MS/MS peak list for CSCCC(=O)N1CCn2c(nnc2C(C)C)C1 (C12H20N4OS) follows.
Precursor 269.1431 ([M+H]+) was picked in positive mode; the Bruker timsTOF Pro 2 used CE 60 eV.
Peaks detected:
70.0653:680 [C4H8N+], 75.0263:765 [C3H7S+], 80.0493:94 [C5H6N+], 81.0574:48 [C5H7N+]
96.0555:342 [C4H6N3+], 97.0635:215 [C6H9O+], 109.0635:72, 110.0716:213 [C5H8N3+]
112.0868:489 [C5H10N3+], 122.0714:271 [C6H8N3+], 123.0790:236, 124.0872:767 [C6H10N3+]
134.0707:84 [C7H8N3+], 136.0858:65 [C7H10N3+], 138.1032:999 [C7H12N3+], 149.0821:64 [C7H9N4+]
150.0908:97, 151.1001:100, 165.1145:662 [C8H13N4+], 167.1307:65 [C8H15N4+]
CCS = 157.8
